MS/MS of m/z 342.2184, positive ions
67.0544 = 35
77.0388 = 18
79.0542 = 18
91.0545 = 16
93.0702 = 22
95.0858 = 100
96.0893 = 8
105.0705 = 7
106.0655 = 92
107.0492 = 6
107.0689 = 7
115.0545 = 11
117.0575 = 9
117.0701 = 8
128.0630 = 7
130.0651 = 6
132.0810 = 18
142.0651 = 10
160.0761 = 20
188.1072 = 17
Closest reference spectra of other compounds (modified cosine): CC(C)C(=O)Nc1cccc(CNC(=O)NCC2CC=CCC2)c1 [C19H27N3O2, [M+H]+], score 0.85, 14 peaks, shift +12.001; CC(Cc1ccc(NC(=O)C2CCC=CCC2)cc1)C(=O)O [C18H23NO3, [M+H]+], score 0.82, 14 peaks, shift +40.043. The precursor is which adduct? [M+H]+. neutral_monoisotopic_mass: 341.2103. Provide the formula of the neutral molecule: C20H27N3O2. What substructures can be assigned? amide; urea; benzene ring. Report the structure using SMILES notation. O=C(NCc1cccc(NC(=O)C2CCC2)c1)NCC1CC=CCC1. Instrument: Bruker timsTOF Pro 2. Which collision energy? 60 eV. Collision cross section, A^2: 184.9.
